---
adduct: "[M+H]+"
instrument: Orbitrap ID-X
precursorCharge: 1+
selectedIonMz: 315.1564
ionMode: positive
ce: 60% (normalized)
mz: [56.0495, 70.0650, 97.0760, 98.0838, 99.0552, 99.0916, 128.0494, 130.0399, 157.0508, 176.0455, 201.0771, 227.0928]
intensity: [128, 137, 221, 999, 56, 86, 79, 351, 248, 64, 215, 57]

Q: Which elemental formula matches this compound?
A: C15H18N6O2
Q: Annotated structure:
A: CNC(=O)CN1CCN(C(=O)c2nnc3ccccc3n2)CC1
